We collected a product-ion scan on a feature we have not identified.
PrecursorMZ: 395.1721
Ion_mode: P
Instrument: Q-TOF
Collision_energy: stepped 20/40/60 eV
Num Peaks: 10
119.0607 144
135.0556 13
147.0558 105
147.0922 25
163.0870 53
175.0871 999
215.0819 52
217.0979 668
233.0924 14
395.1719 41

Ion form [M+H]+; neutral M computed as 395.1721 - 1.0073 = 394.1648.
We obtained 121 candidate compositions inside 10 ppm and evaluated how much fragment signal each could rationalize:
C18H23FN4O5 -1.1 ppm, 100%
C21H22N4O4 +1.8 ppm, 100%
C19H27N2O5P -2.4 ppm, 100%
C20H27ClN2O4 -2.8 ppm, 100%
C11H20F2N10O4 +2.8 ppm, 100%
Tied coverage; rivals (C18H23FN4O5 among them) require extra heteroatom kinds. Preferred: C21H22N4O4, +1.8 ppm, RDBE 13.
Taking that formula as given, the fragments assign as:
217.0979 C12H13N2O2+, loss of C9H10N2O2
215.0819 C12H11N2O2+, loss of C9H12N2O2
175.0871 C10H11N2O+, loss of C11H12N2O3
163.0870 C9H11N2O+, loss of C12H12N2O3
147.0558 C8H7N2O+, loss of C13H16N2O3
119.0607 C7H7N2+, loss of C14H16N2O4
Pieces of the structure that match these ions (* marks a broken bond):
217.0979 *C(=O)CCn1c(=O)n(CC)c2ccccc21
215.0819 *C(=O)CCn1c(=O)n(CC)c2ccccc21
175.0871 *Cn1c(=O)n(CC)c2ccccc21
163.0870 *n1c(=O)n(CC)c2ccccc21
Note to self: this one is c1cccc2c1n(CC)c(=O)n2CCC(=O)Nc1ccc2c(c1)NC(=O)C(C)O2, C21H22N4O4.
